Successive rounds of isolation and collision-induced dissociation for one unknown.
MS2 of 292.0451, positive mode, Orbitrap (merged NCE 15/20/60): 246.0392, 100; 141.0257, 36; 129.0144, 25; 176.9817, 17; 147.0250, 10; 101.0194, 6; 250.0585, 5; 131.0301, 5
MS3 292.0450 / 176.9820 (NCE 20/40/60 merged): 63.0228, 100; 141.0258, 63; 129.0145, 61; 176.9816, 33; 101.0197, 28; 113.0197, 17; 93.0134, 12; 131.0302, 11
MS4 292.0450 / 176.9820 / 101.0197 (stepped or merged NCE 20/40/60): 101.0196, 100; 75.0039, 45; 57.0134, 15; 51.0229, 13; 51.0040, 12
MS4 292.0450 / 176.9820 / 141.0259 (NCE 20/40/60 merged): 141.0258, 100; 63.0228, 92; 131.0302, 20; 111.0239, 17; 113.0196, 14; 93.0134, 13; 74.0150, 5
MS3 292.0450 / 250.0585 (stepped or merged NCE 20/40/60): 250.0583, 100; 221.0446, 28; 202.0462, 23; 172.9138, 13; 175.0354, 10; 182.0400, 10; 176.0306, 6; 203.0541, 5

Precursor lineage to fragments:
C11H12F2NO4S+, minus C5H9NO2 gives C6H3F2O2S+
Which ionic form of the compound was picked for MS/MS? [M+H]+
Which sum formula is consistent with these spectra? C11H11F2NO4S
Which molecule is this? (2R)-1-(2,6-difluorobenzenesulfonyl)pyrrolidine-2-carboxylic acid
Annotated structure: O=C(O)C1CCCN1S(=O)(=O)c1c(F)cccc1F
